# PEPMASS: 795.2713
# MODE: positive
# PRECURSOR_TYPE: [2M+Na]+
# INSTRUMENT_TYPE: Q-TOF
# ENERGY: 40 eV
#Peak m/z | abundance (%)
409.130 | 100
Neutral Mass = 386.1413
Formula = C19H22N4O3S
Precursor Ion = C38H44N8NaO6S2+
